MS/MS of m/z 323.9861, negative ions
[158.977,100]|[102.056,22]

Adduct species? [M-H]-
Formula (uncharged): C11H13Cl2NO4S
Tentative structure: CC(C(=O)O)N(C)S(=O)(=O)Cc1c(Cl)cccc1Cl
What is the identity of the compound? 2-[N-methyl(2,6-dichlorophenyl)methanesulfonamido]propanoic acid
MS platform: Bruker timsTOF Pro 2
Collision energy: 40 eV
CCS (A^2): 166.8
